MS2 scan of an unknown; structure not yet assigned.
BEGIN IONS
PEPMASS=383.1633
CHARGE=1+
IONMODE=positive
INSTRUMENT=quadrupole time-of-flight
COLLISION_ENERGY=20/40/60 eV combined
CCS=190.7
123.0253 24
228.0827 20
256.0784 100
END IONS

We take [M+H]+, so the intact neutral weighs 383.1633 - 1.0073 = 382.1560 Da.
Elemental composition C19H19FN6O2 (+1.8 ppm, RDBE 13), picked from 104 formulas within 10 ppm.
The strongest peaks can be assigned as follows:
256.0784 C15H11FNO2+, loss of C4H9N5
228.0827 C14H11FNO+, loss of C5H9N5O
123.0253 C7H4FO+, loss of C12H16N6O
Assign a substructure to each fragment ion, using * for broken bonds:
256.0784 *C(=O)c1ccc(C)c(NC(=O)c2ccccc2F)c1
228.0827 *c1ccc(C)c(NC(=O)c2ccccc2F)c1
123.0253 *C(=O)c1ccccc1F
Conclusion: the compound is Cc1ccc(C(=O)NC(C)c2nnnn2C)cc1NC(=O)c1ccccc1F, formula C19H19FN6O2.
